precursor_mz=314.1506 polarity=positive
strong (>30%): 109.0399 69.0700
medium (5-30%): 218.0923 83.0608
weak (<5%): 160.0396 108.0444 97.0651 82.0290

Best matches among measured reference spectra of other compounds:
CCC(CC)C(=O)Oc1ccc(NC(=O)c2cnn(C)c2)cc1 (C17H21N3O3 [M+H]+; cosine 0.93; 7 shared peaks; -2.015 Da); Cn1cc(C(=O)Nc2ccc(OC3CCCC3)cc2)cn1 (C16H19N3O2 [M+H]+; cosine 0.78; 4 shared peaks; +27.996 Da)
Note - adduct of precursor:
[M+H]+
MolecularFormula:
C17H19N3O3
Compound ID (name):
4-(1-methyl-1H-pyrazole-4-amido)phenyl cyclopentanecarboxylate
Structural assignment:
O(C(=O)C1CCCC1)c1ccc(NC(=O)c2cnn(C)c2)cc1
Instrument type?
Bruker timsTOF Pro 2
Energy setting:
40 eV
CCS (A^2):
185.5
